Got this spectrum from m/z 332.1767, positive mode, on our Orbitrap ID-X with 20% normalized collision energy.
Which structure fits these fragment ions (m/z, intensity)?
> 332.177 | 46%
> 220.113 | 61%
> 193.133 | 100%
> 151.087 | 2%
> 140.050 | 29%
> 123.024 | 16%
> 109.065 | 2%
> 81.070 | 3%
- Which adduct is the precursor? [M+H]+
- Composition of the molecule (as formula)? C18H22FN3O2
- Compound: 2-FLUORO-N-{1-[3-(PROPAN-2-YL)-1,2,4-OXADIAZOL-5-YL]CYCLOHEXYL}BENZAMIDE
- 2D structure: CC(C)c1noc(C2(NC(=O)c3ccccc3F)CCCCC2)n1
